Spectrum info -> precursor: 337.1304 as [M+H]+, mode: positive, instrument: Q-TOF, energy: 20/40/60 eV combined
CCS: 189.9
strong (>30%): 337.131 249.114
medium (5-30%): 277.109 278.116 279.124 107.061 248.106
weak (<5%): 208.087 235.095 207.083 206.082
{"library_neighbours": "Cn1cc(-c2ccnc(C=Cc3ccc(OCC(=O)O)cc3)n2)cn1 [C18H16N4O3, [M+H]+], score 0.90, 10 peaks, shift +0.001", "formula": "C18H16N4O3", "fragments": "279.124 C16H15N4O+; 277.109 C16H13N4O+; 249.114 C15H13N4+; 107.061 C6H7N2+", "neutral_losses": "C2H4O2 (acetic acid) to 277.109", "groups": "carboxylic acid; benzene ring; pyrazole; pyrimidine", "smiles": "C(Oc1cccc(C=Cc2nccc(-c3cnn(C)c3)n2)c1)C(=O)O"}
